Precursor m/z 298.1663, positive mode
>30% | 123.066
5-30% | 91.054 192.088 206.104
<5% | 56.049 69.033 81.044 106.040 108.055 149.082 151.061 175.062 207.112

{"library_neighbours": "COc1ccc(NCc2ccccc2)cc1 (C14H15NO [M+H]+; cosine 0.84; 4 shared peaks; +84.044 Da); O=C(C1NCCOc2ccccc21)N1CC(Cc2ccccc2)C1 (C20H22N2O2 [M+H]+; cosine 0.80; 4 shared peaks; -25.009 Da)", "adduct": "[M+H]+", "candidate_formulas": "C16H19N5O (+0.2 ppm), C8H21ClFN9 (-0.8 ppm), C12H24FNO6 (+0.9 ppm), C8H23N7O3S (+2.4 ppm), C15H23NO5 (+4.7 ppm); 9 CHNOPSFCl formulas within 5 ppm", "formula": "C16H19N5O", "fragments": "207.112 C9H13N5O+, 206.104 C9H12N5O+, 192.088 C8H10N5O+, 123.066 C5H7N4+, 91.054 C7H7+", "smiles": "Cn1ncc(-c2noc(C(C)(C)Cc3ccccc3)n2)c1N", "instrument": "Orbitrap ID-X", "collision_energy": "NCE 60"}
